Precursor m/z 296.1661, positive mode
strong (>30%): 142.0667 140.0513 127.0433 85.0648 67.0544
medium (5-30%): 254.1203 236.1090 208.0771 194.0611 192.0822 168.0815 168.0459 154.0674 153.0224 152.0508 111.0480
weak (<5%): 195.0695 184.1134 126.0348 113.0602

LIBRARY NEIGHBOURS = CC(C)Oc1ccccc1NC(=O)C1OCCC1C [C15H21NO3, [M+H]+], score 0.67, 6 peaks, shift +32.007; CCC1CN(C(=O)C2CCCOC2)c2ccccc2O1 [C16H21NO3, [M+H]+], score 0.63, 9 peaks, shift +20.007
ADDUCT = [M+H]+
NEUTRAL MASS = 295.1584
FORMULA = C16H22FNO3
SMILES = COc1ccc(N(C(=O)C2CCOCC2)C(C)C)cc1F
NAME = N-(3-fluoro-4-methoxyphenyl)-N-(propan-2-yl)oxane-4-carboxamide
INSTRUMENT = Bruker timsTOF Pro 2
COLLISION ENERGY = 40 eV
CCS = 167.2
